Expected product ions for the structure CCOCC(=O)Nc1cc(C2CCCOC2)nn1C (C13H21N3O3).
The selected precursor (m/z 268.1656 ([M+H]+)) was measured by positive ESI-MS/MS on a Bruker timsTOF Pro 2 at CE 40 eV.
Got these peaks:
INTENSE | 122.072 [C6H8N3+],194.129 [C10H16N3O+],176.119 [C10H14N3+]
MODERATE | 110.072 [C5H8N3+],148.091,164.119 [C9H14N3+],182.129 [C9H16N3O+],196.109 [C9H14N3O2+],133.077 [C8H9N2+],147.092 [C9H11N2+],106.066 [C7H8N+]
CCS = 167.2
